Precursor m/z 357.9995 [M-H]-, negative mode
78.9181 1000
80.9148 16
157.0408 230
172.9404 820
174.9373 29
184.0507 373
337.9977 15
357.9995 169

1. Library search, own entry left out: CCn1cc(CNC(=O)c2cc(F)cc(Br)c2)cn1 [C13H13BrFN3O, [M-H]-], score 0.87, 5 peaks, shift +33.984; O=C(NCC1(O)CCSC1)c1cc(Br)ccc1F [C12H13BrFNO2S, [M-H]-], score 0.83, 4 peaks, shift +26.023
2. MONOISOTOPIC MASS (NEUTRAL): 359.0070
3. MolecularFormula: C16H11BrFN3O
4. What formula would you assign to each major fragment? 184.0507 C10H6N3O-; 172.9404 C6H3BrF-; 78.9181 Br-
5. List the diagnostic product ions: 78.9181 = bromide
6. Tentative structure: O=C(Nc1cnn(-c2ccccc2)c1)c1c(F)cccc1Br
7. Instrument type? Bruker timsTOF Pro 2
8. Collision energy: 20 eV
9. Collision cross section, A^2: 197.6
